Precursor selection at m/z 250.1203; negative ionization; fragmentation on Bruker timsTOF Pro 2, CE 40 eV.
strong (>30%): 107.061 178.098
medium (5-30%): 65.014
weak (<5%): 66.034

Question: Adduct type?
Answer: [M-H]-
Question: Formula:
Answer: C12H17N3O3
Question: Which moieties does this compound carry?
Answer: carboxylic acid; amide; pyrazole
Question: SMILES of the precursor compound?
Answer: CCN(CCC(=O)O)C(=O)c1cc(C2CC2)[nH]n1
